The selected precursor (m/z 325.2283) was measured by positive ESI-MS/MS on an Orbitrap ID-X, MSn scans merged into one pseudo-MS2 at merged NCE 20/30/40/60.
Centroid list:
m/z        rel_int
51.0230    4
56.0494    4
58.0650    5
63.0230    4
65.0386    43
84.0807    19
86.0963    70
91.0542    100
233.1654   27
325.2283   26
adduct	[M]+
precursor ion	C21H29N2O+
fragments	233.1654 C14H21N2O+; 91.0542 C7H7+; 86.0963 C5H12N+; 84.0807 C5H10N+
formula	C21H29N2O+
class	Organic acids and derivatives > Carboxylic acids and derivatives > Amino acids, peptides, and analogues
name	Denatonium
smiles	c1ccccc1C[N+](CC)(CC)CC(=O)Nc1c(C)cccc1C
